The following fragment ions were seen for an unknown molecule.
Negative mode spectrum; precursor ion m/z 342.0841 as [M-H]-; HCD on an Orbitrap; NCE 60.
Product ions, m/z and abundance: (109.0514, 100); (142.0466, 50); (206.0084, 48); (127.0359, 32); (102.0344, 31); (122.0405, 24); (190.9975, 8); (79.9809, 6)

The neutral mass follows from [M-H]- as 342.0841 + 1.0073 = 343.0914 Da.
Within 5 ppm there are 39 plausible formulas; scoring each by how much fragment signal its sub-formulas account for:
C13H15F2N5O2S -0.2 ppm, 100%
C10H13F4N5O4 +2.9 ppm, 98%
C12H14FN5O6 -4.2 ppm, 98%
Peak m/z 79.9809 is consistent with H2NO2S-, a subformula of C13H15F2N5O2S but not of C10H13F4N5O4.
Best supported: C13H15F2N5O2S, mass error -0.2 ppm, RDBE 8.
Identify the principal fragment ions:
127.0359 C7H5F2-, loss of C6H9N5O2S
109.0514 C4H5N4-, loss of C9H9F2NO2S
79.9809 H2NO2S-, loss of C13H12F2N4
Annotation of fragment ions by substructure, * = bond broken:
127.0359 *c1cccc(C(F)F)c1
Assigned: 1-[3-(difluoromethyl)benzenesulfonyl]-4-(1H-1,2,4-triazol-3-yl)piperazine / C13H15F2N5O2S / C1CN(c2ncn[nH]2)CCN1S(=O)(=O)c1cccc(C(F)F)c1
